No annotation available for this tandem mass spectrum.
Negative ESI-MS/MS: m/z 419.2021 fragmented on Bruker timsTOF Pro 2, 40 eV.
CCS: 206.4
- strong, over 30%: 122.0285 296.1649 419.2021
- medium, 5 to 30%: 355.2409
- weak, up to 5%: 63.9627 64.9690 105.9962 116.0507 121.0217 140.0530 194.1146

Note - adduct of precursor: [M-H]-
Neutral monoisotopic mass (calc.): 420.2083
Which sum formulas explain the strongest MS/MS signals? 296.1649 C19H22NO2-, 122.0285 C3H8NO2S-, 121.0217 C3H7NO2S-, 116.0507 C8H6N-, 105.9962 C2H4NO2S-
Propose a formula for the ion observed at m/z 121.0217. C3H7NO2S-
Anyone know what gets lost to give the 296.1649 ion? C3H9NO2S
Elemental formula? C22H32N2O4S
Calc. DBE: 8
Identify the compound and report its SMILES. CC(C)NS(=O)(=O)Cc1ccccc1CNC(=O)C12CC3CC(CC(O)(C3)C1)C2
